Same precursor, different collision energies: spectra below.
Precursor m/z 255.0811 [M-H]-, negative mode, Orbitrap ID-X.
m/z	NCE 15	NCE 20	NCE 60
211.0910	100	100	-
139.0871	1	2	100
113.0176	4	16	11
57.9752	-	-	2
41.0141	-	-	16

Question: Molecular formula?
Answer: C11H16N2O3S
Question: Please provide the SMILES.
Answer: CC(C)(C)CC(=O)Nc1nc(CC(=O)O)cs1
